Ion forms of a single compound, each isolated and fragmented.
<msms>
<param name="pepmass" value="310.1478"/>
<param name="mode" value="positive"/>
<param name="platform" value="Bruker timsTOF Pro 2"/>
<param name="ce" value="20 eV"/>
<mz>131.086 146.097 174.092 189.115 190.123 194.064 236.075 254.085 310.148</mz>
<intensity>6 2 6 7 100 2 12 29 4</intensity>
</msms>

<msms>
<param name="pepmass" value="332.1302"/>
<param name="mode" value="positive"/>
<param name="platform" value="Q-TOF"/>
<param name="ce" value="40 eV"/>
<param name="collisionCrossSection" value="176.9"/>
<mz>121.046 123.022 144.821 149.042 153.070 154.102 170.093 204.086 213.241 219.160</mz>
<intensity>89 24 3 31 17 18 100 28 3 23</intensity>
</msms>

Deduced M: 309.1405 from 310.1478 as [M+H]+; 309.1410 from 332.1302 as [M+Na]+.
{"formula": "C16H23NO3S", "fragments": "from the [M+Na]+ precursor, 170.093 C10H13NNa+", "smiles": "CC(C)(C)S(=O)(=O)CC(=O)N1CCCC1c1ccccc1"}
